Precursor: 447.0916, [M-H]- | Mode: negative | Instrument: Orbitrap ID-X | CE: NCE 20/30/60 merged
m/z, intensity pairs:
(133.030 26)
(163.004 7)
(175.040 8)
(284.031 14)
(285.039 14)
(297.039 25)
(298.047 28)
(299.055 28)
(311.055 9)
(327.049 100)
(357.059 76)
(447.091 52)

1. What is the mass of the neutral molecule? 448.1006
2. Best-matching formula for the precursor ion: C21H19O11-
3. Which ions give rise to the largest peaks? 357.059 C18H13O8-; 327.049 C17H11O7-; 299.055 C16H11O6-
4. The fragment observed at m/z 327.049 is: C17H11O7-
5. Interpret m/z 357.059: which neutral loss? C3H6O3
6. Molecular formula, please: C21H20O11
7. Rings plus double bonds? 12
8. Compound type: Flavonoids / Flavonoid glycosides
9. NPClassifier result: Shikimates and Phenylpropanoids > Flavonoids > Flavones
10. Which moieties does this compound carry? phenol; alcohol; benzene ring
11. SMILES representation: O=c1cc(-c2ccc(O)c(O)c2)oc2c(C3OC(CO)C(O)C(O)C3O)c(O)cc(O)c12
12. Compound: Orientin
